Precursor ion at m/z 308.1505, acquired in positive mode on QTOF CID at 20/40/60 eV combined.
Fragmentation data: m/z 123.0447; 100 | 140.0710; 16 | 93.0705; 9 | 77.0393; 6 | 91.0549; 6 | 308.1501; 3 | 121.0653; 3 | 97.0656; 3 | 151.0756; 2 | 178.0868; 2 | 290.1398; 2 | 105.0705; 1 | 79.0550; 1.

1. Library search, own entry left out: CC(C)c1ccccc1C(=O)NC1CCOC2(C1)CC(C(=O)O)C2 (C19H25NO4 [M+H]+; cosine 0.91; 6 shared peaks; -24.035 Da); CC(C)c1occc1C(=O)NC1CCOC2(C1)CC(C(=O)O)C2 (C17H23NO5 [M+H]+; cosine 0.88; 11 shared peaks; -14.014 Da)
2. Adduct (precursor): [M+H]+
3. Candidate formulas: C12H17F4N5 (+4.0 ppm), C16H21NO5 (+4.1 ppm), C7H20F3N7OS (+9.8 ppm), C13H23ClFN3O2 (-10.0 ppm); 25 CHNOPSFCl formulas within 10 ppm
4. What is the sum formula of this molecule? C16H21NO5
5. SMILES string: C1C(C(=O)O)CC12CC(NC(=O)c1c(C)coc1C)CCO2
6. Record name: 8-(2,4-dimethylfuran-3-amido)-5-oxaspiro[3.5]nonane-2-carboxylic acid
